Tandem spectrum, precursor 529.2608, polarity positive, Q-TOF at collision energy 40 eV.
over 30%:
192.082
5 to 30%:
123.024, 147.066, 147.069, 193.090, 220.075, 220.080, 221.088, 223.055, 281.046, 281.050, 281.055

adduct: [2M+H]+
formula: C14H17FN2O2
precursor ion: C28H35F2N4O4+
smiles: CN(C)C(=O)C1CCCN1C(=O)c1cccc(F)c1
